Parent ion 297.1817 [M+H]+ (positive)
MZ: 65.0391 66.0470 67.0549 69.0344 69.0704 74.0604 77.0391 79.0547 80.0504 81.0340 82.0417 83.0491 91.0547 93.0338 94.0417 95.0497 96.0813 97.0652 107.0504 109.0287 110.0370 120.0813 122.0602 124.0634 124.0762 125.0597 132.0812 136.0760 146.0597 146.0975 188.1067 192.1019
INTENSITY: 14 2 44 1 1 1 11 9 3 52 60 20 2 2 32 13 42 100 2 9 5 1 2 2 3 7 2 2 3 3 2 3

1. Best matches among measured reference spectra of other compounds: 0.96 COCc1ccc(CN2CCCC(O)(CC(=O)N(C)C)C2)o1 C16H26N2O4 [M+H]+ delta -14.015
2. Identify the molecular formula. C15H24N2O4
3. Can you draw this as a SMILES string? CNC(=O)CC1(O)CCCN(Cc2ccc(COC)o2)C1
4. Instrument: Bruker timsTOF Pro 2
5. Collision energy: 60 eV
6. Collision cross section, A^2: 169.9
